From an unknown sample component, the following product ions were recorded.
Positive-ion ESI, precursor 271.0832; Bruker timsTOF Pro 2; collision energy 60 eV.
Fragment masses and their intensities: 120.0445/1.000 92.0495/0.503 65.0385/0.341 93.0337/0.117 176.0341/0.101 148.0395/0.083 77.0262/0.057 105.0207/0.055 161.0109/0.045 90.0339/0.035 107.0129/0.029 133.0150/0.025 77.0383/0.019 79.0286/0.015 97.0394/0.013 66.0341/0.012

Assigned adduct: [M+H]+. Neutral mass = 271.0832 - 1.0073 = 270.0759 Da.
29 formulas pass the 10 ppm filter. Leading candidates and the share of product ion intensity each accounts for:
C10H11FN4O4 -1.9 ppm, 100%
C13H10N4O3 +2.3 ppm, 100%
C11H15N2O4P -3.8 ppm, 100%
C8H11ClN8O +5.5 ppm, 100%
Parsimony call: C13H10N4O3 (+2.3 ppm, RDBE 11) beats C10H11FN4O4, which covers the fragments equally but needs more heteroatom kinds.
Proposed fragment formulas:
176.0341 C9H6NO3+, loss of C4H5N3
148.0395 C8H6NO2+, loss of C5H5N3O
120.0445 C7H6NO+, loss of C6H5N3O2
92.0495 C6H6N+, loss of C7H5N3O3
90.0339 C6H4N+, loss of C7H7N3O3
Structure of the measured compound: 3-methyl-2-oxo-N-(pyrazin-2-yl)-2,3-dihydro-1,3-benzoxazole-7-carboxamide, C13H10N4O3, O=c1oc2c(C(=O)Nc3cnccn3)cccc2n1C.
